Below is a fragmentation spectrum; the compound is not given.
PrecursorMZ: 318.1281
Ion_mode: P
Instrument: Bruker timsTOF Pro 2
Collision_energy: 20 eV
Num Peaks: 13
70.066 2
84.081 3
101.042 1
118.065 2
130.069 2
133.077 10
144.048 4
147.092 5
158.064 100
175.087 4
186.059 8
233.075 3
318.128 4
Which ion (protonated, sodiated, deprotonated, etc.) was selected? [M+H]+
MolecularFormula: C16H19N3O2S
Structure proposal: C=CCNC(=O)C(C)SCc1nc(-c2ccc(C)cc2)no1
